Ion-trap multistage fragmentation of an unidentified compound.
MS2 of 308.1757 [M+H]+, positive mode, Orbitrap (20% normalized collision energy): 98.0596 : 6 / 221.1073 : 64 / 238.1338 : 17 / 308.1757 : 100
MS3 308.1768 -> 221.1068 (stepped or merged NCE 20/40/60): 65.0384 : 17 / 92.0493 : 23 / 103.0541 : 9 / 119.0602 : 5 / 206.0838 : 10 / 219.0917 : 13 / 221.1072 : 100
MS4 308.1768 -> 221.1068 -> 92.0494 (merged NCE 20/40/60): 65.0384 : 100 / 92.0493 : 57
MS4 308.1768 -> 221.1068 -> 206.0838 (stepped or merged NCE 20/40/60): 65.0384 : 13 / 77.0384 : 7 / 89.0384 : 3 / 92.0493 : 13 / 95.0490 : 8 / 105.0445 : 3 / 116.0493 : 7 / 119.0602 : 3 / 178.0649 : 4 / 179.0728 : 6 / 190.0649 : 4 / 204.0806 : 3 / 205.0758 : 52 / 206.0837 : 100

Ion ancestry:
C19H22N3O+ -(C4H9NO)-> C15H13N2+ -(C9H7N)-> C6H6N+
C19H22N3O+ -(C4H9NO)-> C15H13N2+ -(CH3)-> C14H10N2+
1. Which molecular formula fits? C19H21N3O
2. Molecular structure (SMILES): CC(C)C(=O)NC(Cc1ccccc1)c1nc2ccccc2[nH]1
